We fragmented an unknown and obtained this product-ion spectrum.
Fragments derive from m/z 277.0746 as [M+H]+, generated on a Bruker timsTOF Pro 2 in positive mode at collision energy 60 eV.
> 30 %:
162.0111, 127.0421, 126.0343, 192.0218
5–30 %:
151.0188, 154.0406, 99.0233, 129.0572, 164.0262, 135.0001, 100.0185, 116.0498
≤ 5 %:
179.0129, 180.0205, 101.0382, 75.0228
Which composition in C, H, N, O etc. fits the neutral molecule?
C14H13ClN2O2
What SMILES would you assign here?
O=C(COc1ccc(Cl)c2cccnc12)NC1CC1
Proper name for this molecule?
2-[(5-chloroquinolin-8-yl)oxy]-N-cyclopropylacetamide
